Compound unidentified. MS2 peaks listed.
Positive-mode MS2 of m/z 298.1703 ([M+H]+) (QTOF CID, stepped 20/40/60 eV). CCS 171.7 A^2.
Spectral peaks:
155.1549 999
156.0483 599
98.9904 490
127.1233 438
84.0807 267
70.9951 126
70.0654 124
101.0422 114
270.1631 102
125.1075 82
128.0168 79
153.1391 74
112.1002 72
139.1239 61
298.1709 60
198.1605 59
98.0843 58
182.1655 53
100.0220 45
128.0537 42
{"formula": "C13H23N5OS", "name": "N-[3-(4-ethylpiperazin-1-yl)propyl]-4-methyl-1,2,3-thiadiazole-5-carboxamide", "smiles": "CCN1CCN(CCCNC(=O)c2snnc2C)CC1"}
